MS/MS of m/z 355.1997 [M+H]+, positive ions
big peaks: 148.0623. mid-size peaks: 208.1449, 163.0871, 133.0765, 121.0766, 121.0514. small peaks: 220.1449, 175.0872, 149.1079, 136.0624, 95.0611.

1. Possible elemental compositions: C14H31N2O6P (+1.3 ppm), C16H35ClN2S2 (-1.7 ppm), C17H22N8O (+2.2 ppm), C15H30O9 (+9.7 ppm); 43 CHNOPSFCl formulas within 10 ppm
2. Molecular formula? C17H22N8O
3. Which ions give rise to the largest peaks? 208.1449 C11H18N3O+; 148.0623 C6H6N5+; 133.0765 C8H9N2+; 121.0766 C7H9N2+; 121.0514 C5H5N4+
4. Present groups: lactam, pyrazole
5. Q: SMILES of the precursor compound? CCN1C(=O)CCC(CNc2ccc3nncn3n2)C1c1cnn(C)c1
6. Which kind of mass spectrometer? Bruker timsTOF Pro 2
7. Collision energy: 40 eV
8. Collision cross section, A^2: 185.9
